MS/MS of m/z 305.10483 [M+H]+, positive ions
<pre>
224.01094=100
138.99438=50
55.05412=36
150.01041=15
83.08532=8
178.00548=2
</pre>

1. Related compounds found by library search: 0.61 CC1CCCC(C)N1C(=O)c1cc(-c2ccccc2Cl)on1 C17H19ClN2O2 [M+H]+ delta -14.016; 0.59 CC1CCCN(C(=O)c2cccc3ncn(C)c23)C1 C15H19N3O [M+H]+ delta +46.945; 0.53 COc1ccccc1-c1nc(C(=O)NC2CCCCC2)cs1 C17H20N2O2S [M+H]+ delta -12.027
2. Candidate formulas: C16H17ClN2O2 (-1.0 ppm), C14H13FN4O3 (+1.3 ppm), C12H15F3N4S (+2.0 ppm), C14H21FO2S2 (+2.8 ppm), C12H18FN2O4P (-4.2 ppm); 24 CHNOPSFCl formulas within 5 ppm
3. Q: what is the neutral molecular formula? C16H17ClN2O2
4. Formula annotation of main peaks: 150.01041 C8H5ClN+; 83.08532 C6H11+; 55.05412 C4H7+
5. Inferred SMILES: c1cccc(-c2cc(C(=O)NC3CCCCC3)no2)c1Cl
6. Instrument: Orbitrap ID-X
7. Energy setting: NCE 60%
